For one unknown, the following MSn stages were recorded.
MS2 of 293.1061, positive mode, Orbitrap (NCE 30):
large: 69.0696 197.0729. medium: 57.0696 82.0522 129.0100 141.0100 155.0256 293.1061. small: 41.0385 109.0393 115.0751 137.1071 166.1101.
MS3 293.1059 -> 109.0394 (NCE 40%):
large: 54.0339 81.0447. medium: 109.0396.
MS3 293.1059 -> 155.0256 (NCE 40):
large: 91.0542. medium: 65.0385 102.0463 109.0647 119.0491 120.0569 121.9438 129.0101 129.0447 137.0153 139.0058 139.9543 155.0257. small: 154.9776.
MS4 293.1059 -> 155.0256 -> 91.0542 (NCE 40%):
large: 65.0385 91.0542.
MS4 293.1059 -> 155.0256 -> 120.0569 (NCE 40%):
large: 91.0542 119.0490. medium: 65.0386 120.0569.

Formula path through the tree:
C15H18ClN2O2+ -(C10H13ClO)-> C5H5N2O+
1. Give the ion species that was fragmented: [M+H]+
2. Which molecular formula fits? C15H17ClN2O2
3. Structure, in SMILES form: CC(C)(C)C(=O)C(Oc1ccc(Cl)cc1)n1ccnc1
4. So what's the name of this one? Climbazole
